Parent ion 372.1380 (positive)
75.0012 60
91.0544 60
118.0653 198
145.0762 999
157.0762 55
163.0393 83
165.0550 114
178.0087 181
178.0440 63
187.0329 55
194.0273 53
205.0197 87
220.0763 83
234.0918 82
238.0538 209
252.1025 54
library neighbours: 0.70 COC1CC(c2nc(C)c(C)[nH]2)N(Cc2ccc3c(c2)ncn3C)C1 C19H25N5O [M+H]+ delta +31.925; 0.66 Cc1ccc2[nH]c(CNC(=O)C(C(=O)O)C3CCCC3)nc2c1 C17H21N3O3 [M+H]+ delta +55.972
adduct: [M+H]+
candidate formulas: C17H15F2N7O (+0.3 ppm), C19H21N3O3S (+1.0 ppm), C22H17F4N (+2.7 ppm), C16H20ClF2N5O (-4.6 ppm); 45 CHNOPSFCl formulas within 5 ppm
formula: C19H21N3O3S
class: Phenol ethers / Anisoles
smiles: COc1cc(C2CC(c3ccccc3)=NN2C(N)=S)cc(OC)c1OC
instrument: Orbitrap ID-X
collision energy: NCE 60%
